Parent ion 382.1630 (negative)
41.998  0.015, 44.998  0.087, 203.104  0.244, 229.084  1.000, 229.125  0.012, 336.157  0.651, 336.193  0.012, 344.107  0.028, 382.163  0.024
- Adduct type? [M+HCOO]-
- Mass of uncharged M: 337.1651
- Predicted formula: C17H19N7O
- For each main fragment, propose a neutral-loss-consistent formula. 336.157 C17H18N7O-; 229.084 C10H9N6O-; 203.104 C9H11N6-
- Determine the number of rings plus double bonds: 12
- Structure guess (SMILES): Cc1ccc(NC(=O)NCCNc2ccc(-n3cccn3)nn2)cc1
- MS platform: Orbitrap ID-X
- CE: 15% (normalized)
